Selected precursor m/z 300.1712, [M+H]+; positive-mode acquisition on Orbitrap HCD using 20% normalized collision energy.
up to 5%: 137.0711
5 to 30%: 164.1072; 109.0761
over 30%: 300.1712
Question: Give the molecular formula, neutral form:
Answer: C17H21N3O2
Question: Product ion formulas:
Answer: 164.1072 C10H14NO+, 109.0761 C6H9N2+
Question: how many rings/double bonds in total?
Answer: 9
Question: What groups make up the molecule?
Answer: amide, benzene ring, morpholine, pyrazole
Question: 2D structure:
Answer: Cc1n[nH]c(C)c1CC(=O)N1CCOC(c2ccccc2)C1
Question: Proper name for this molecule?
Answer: 2-(3,5-dimethyl-1H-pyrazol-4-yl)-1-(2-phenylmorpholin-4-yl)ethan-1-one
